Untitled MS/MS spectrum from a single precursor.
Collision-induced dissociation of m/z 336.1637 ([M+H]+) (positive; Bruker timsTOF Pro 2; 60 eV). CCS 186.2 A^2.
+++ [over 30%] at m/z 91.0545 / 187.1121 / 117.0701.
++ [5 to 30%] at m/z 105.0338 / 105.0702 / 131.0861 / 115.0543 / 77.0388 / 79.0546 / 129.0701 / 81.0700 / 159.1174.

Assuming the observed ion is [M+H]+, M is 336.1637 - 1.0073 = 335.1564 Da.
Accurate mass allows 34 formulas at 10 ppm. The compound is C18H25NO3S (+2.7 ppm, 7 rings plus double bonds).
Interpreting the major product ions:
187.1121 C13H15O+, loss of C5H11NO2S
131.0861 C10H11+, loss of C8H15NO3S
117.0701 C9H9+, loss of C9H17NO3S
115.0543 C9H7+, loss of C9H19NO3S
105.0702 C8H9+, loss of C10H17NO3S
105.0338 C7H5O+, loss of C11H21NO2S; benzoyl
91.0545 C7H7+, loss of C11H19NO3S; benzyl/tropylium
79.0546 C6H7+, loss of C12H19NO3S
77.0388 C6H5+, loss of C12H21NO3S; phenyl
Matched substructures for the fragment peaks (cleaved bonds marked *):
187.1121 *C(=O)c1ccc(C2CCCCC2)cc1
105.0338 *C(=O)c1ccc(*)cc1
79.0546 *c1ccc(*)cc1
77.0388 *c1ccc(*)cc1
We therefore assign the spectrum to CS(=O)(=O)C1CCN(C(=O)c2ccc(C3CCCCC3)cc2)C1, a compound of formula C18H25NO3S.
